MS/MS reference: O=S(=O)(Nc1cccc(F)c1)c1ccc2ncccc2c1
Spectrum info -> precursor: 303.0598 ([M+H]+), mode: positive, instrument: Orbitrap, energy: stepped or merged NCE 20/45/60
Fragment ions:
high (over 30%) at m/z 129.0572, 303.0603.
mid (5 to 30%) at m/z 111.0477, 161.0472.
low (up to 5%) at m/z 102.0462, 128.0494, 146.0600, 192.0117.
